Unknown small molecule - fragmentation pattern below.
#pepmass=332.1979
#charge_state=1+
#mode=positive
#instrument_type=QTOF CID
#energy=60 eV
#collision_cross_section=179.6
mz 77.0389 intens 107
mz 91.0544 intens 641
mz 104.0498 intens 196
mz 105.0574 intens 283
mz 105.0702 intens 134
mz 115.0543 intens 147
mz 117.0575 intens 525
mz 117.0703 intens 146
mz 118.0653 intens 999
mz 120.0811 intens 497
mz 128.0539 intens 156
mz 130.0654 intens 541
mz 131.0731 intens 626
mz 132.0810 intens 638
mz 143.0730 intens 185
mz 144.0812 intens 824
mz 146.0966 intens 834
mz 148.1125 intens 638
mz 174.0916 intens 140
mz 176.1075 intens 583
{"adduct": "[M+H]+", "formula": "C18H25N3O3", "smiles": "CC1CN(C(=O)CCc2ccccc2N2CCOCC2)CC(=O)N1", "name": "6-methyl-4-{3-[2-(morpholin-4-yl)phenyl]propanoyl}piperazin-2-one"}
